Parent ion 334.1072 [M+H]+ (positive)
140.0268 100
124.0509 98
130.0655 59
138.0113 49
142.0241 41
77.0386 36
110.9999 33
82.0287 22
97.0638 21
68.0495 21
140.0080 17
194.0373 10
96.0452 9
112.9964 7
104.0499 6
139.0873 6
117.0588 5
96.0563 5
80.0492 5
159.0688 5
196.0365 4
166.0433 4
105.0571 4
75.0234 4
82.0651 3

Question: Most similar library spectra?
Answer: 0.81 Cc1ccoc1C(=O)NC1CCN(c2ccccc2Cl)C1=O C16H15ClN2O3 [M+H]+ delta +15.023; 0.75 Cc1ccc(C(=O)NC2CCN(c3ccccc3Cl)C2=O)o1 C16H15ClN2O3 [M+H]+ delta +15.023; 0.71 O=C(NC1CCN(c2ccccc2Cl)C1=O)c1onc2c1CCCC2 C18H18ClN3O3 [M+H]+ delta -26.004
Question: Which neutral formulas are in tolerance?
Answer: C12H17ClFN5O3 (-1.4 ppm), C15H16ClN5O2 (+2.0 ppm), C8H12F5N7O2 (+8.0 ppm); 72 CHNOPSFCl formulas within 10 ppm
Question: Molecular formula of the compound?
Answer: C15H16ClN5O2
Question: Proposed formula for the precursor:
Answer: C15H17ClN5O2+
Question: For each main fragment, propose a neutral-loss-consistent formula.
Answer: 140.0268 C7H7ClN+, 138.0113 C7H5ClN+, 130.0655 C9H8N+, 124.0509 C5H6N3O+, 77.0386 C6H5+
Question: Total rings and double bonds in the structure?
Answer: 10
Question: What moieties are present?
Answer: amide, lactam, benzene ring, aryl chloride
Question: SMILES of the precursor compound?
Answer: C1(NC(=O)Cc2cnnn2C)CCN(c2ccccc2Cl)C1=O
Question: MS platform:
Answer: Bruker timsTOF Pro 2
Question: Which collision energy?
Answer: 60 eV
Question: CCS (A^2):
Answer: 177.2
